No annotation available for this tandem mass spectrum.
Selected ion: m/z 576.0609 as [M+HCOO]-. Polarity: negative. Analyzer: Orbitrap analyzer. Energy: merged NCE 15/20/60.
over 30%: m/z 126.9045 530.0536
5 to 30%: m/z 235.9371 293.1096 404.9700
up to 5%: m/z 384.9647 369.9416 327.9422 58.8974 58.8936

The [M+HCOO]- assignment implies a neutral mass of 576.0609 - 44.9982 = 531.0627 Da.
Allowing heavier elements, C21H21F3IN3O2 fits at -0.7 ppm (RDBE 11).
Main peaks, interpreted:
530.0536 C21H20F3IN3O2-, loss of formic acid from the adduct (CH2O2)
235.9371 C6H4FIN-, loss of C16H18F2N2O4
126.9045 I-, loss of C22H22F3N3O4; iodide
Top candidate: Cobimetinib, C21H21F3IN3O2, SMILES O=C(c1ccc(F)c(F)c1Nc1ccc(I)cc1F)N1CC(O)(C2CCCCN2)C1
Name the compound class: Benzoic acids and derivatives
